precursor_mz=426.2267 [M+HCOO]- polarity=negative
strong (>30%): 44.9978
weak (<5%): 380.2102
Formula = C20H27N7O
Precursor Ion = C21H28N7O3-
Smiles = Cc1nc2c(c(C)nn2C)c(C)c1CC(=O)N1CCCC(Cn2ccnn2)C1
Instrument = Orbitrap ID-X
Collision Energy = NCE 15/20/60 merged
